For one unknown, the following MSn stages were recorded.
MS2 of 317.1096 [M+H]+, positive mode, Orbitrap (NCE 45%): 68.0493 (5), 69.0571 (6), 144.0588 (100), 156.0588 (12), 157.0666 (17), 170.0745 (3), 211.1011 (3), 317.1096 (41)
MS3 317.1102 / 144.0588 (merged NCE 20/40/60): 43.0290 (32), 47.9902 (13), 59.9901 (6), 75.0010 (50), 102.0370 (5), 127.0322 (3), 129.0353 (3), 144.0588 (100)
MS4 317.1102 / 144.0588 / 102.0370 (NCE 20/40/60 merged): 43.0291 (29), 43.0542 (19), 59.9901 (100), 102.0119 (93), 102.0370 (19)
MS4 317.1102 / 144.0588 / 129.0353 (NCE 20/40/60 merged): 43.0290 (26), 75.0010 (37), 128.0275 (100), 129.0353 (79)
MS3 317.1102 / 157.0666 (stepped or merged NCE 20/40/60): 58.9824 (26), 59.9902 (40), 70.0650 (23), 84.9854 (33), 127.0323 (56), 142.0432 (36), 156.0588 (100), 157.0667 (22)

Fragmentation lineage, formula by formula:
C12H21N4O2S2+, minus C7H11NO2S gives C5H10N3S+, minus CH2N2 gives C4H8NS+
C12H21N4O2S2+, minus C7H11NO2S gives C5H10N3S+, minus CH3 gives C4H7N3S+
C12H21N4O2S2+, minus C6H10NO2S gives C6H11N3S+
1. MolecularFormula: C12H20N4O2S2
2. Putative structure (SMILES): CC(C)c1nnc(N2CCN(S(=O)(=O)C3CC3)CC2)s1
3. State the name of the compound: 1-(cyclopropanesulfonyl)-4-[5-(propan-2-yl)-1,3,4-thiadiazol-2-yl]piperazine
